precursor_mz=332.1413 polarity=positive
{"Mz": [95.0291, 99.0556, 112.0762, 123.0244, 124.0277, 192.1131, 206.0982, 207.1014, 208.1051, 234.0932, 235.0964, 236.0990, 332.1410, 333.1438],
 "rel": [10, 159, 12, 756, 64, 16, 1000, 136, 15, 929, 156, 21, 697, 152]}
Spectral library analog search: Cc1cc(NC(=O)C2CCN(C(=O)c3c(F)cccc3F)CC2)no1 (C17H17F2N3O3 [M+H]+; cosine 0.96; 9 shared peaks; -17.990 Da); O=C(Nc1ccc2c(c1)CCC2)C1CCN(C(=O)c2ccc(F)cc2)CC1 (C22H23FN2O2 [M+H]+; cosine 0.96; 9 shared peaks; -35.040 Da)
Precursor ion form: [M+H]+
Determine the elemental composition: C17H18FN3O3
Please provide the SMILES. Cc1cc(NC(=O)C2CCN(C(=O)c3ccccc3F)CC2)no1
Compound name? 1-(2-fluorobenzoyl)-N-(5-methyl-1,2-oxazol-3-yl)piperidine-4-carboxamide
MS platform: Bruker timsTOF Pro 2
Collision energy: 20 eV
CCS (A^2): 175.1
